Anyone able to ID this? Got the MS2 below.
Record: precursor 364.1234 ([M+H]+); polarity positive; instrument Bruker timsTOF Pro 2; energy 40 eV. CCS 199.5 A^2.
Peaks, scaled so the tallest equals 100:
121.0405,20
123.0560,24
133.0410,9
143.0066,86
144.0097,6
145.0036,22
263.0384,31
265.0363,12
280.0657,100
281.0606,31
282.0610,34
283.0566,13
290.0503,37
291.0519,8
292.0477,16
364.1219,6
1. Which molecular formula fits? C18H19ClFN3O2
2. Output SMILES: CC(C)(C)C(=O)Nc1ccc(C(=O)NCc2ccc(F)c(Cl)c2)cn1
